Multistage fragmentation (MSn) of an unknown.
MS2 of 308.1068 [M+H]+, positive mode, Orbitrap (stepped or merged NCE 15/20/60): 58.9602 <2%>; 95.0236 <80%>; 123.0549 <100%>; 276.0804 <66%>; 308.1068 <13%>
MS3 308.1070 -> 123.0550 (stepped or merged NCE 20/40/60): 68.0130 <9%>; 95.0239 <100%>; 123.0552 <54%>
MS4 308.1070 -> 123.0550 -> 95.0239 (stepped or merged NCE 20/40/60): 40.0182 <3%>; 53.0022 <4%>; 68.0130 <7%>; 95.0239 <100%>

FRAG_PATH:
C14H18N3O3S+ -(C8H11NO2S)-> C6H7N2O+ -(C2H4)-> C4H3N2O+
Question: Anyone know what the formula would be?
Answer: C14H17N3O3S
Question: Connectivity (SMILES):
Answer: CCn1cc(C(=O)Nc2sc(C)c(C)c2C(=O)OC)cn1
